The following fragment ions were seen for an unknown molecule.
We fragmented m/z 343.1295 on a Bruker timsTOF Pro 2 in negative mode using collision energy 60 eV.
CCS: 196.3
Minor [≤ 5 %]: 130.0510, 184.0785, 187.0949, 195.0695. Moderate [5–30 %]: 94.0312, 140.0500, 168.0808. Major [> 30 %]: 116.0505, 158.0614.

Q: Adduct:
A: [M-H]-
Q: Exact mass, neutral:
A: 344.1372
Q: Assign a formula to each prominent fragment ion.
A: 168.0808 C12H10N-, 158.0614 C10H8NO-, 140.0500 C10H6N-, 116.0505 C8H6N-, 94.0312 C5H4NO-
Q: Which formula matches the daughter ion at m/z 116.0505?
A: C8H6N-
Q: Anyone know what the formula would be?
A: C18H20N2O5
Q: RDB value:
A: 10
Q: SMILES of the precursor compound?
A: C(CC(=O)N1CCOCC1C(=O)O)c1ncc(-c2ccc(C)cc2)o1
